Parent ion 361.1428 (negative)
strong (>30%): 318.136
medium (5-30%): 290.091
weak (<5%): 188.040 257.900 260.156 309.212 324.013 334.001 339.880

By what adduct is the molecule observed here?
[M-H]-
Elemental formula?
C19H18N6O2
Assign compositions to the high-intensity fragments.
318.136 C18H16N5O-
So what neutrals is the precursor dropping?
CHNO (isocyanic acid) to 318.136
Output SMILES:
NC(=O)Nc1ccc(C(=O)N2CC(n3cc(-c4ccccc4)nn3)C2)cc1
Instrument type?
Bruker timsTOF Pro 2
Energy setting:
20/40/60 eV combined
Collision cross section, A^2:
224.7
